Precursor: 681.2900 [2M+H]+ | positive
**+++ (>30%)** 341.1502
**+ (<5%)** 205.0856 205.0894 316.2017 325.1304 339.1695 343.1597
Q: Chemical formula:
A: C19H20N2O4
Q: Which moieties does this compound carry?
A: amide; benzene ring
Q: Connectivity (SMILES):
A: C(Oc1cccc(C(=O)Nc2cccc(C(N)=O)c2)c1)C1CCCO1
Q: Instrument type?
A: Bruker timsTOF Pro 2
Q: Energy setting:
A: 20 eV
Q: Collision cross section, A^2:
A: 254.6
